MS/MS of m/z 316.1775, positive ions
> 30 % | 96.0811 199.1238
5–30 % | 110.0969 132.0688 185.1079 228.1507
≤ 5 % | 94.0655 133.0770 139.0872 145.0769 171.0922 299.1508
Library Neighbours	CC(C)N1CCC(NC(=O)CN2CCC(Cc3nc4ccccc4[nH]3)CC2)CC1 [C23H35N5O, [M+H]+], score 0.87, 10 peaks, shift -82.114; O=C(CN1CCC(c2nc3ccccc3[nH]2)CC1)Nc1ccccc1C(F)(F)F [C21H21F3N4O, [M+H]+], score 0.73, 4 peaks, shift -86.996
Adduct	[M+H]+
Neutral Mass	315.1695
Candidate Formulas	C11H24F3N5S (-0.7 ppm), C16H21N5O2 (+2.2 ppm), C12H26FNO7 (+2.8 ppm); 24 CHNOPSFCl formulas within 10 ppm
Formula	C16H21N5O2
Smiles	c1(CC2CCN(CC(=O)NC(N)=O)CC2)nc2ccccc2[nH]1
Name	(2-{4-[(1H-1,3-benzodiazol-2-yl)methyl]piperidin-1-yl}acetyl)urea
Instrument	Bruker timsTOF Pro 2
Collision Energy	40 eV
Ccs	171.3
